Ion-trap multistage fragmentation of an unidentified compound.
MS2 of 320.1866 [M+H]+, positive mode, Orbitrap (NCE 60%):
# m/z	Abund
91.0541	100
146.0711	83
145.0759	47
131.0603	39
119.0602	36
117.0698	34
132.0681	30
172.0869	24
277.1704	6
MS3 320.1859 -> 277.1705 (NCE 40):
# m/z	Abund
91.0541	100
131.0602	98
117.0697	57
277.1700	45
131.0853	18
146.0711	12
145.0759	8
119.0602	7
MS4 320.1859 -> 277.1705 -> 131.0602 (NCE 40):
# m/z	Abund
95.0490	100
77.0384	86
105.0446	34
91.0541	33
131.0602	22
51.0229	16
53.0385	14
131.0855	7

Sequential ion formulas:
C19H22N5+ -(HN3)-> C19H21N2+
- Candidate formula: C19H21N5
- Predicted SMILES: c1ccc(CC2CCN(c3nnnn3-c3ccccc3)CC2)cc1
